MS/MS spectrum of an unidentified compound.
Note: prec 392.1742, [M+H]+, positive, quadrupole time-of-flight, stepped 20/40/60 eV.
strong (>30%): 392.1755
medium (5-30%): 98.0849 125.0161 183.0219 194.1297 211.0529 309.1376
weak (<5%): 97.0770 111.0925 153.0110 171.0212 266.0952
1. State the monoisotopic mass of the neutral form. 391.1663
2. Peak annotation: 309.1376 C16H22ClN2O2+, 211.0529 C11H12ClO2+, 98.0849 C5H10N2+
3. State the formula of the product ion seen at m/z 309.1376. C16H22ClN2O2+
4. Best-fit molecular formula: C20H26ClN3O3
5. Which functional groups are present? tertiary amine; benzene ring; piperazine; aryl chloride
6. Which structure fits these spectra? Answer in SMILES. Cc1cc(CN2CCN(CCc3cc(Cl)c4c(c3)OCCCO4)CC2)no1
7. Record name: 1-[2-(9-chloro-3,4-dihydro-2H-1,5-benzodioxepin-7-yl)ethyl]-4-[(5-methyl-1,2-oxazol-3-yl)methyl]piperazine
